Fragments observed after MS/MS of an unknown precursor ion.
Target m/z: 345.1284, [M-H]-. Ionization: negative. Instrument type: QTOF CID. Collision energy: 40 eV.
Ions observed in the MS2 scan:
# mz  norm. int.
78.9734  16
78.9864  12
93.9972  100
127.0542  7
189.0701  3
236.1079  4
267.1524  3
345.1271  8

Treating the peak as [M-H]- leaves a neutral of 345.1284 + 1.0073 = 346.1357 Da.
formula_candidates=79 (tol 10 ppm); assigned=C18H22N2O3S; error=+1.6 ppm; rdbe=9
Fragment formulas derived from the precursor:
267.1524 C17H19N2O-, loss of CH2O2S
236.1079 C16H14NO-, loss of C2H7NO2S
93.9972 CH4NO2S-, loss of C17H17NO
78.9864 CH3O2S-, loss of C17H18N2O
78.9734 HNO2S-, loss of C18H20NO
Suggested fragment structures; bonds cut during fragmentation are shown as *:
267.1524 *NCC1CCCCN1C(=O)c1ccc2ccccc2c1
236.1079 *C1CCCCN1C(=O)c1ccc2ccccc2c1
93.9972 *NS(C)(=O)=O
78.9864 *S(C)(=O)=O
Formula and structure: C18H22N2O3S; CS(=O)(=O)NCC1CCCCN1C(=O)c1ccc2ccccc2c1
